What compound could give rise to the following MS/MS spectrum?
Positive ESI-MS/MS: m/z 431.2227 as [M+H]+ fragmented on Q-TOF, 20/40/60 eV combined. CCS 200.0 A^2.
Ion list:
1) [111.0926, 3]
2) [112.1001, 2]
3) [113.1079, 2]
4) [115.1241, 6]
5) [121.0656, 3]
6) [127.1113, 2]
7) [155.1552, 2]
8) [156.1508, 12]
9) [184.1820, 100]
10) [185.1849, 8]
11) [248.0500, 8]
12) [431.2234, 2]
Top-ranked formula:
C21H30N6O2S
Report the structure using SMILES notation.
CCN1CCN(C2CCN(C(=O)Nc3nnc(Cc4cccc(OC)c4)s3)C2)CC1
Molecule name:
3-(4-ethylpiperazin-1-yl)-N-{5-[(3-methoxyphenyl)methyl]-1,3,4-thiadiazol-2-yl}pyrrolidine-1-carboxamide
